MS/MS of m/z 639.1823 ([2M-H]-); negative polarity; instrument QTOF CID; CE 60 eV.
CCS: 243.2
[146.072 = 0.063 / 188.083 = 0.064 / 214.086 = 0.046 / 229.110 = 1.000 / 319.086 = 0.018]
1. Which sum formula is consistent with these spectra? C14H16N4O3S
2. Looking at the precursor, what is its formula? C28H31N8O6S2-
3. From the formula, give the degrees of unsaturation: 9
4. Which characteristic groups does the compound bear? carboxylic acid, amide, thioether, pyridine, pyrazole
5. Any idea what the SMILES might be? Cc1nn(C)c2ncc(C(=O)NC3(C(=O)O)CCSC3)cc12
